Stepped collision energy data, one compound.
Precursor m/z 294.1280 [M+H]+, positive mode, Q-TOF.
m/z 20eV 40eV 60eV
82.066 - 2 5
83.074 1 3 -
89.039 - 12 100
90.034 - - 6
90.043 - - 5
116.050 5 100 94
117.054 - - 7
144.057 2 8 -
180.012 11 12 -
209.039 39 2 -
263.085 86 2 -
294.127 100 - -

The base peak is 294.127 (C14H20N3O2S+) when the collision energy is low and 89.039 (C7H5+) when it is high.
fragments	263.085 C13H15N2O2S+; 209.039 C9H9N2O2S+; 180.012 C8H6NO2S+; 116.050 C8H6N+; 89.039 C7H5+
formula	C14H19N3O2S
smiles	CNC1CCN(S(=O)(=O)c2cc(C#N)ccc2C)CC1
